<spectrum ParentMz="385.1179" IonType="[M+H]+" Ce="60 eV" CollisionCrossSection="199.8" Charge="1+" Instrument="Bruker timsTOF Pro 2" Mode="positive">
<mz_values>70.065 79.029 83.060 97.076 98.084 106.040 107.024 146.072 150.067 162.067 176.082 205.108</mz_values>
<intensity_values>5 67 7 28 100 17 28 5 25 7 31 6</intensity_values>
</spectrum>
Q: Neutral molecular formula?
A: C18H17ClN6O2
Q: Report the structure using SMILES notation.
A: N1(Cc2nc(-c3ccc(Cl)cc3)no2)CCN(C(=O)c2cnccn2)CC1
